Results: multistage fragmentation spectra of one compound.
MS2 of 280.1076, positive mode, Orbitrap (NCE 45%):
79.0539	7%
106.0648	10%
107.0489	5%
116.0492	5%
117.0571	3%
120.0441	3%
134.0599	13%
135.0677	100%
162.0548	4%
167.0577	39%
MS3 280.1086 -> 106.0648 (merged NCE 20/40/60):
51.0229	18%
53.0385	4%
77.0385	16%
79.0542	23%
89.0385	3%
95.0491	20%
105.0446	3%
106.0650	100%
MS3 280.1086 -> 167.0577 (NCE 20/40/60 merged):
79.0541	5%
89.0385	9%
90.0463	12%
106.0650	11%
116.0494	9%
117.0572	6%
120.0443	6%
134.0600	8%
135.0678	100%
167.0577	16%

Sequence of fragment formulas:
C16H14N3O2+ -(C9H6N2O2)-> C7H8N+
- Selected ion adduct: [M+H]+
- Elemental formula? C16H13N3O2
- Assigned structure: O=c1cc(-c2nc(-c3ccccc3)no2)cc(C2CC2)[nH]1
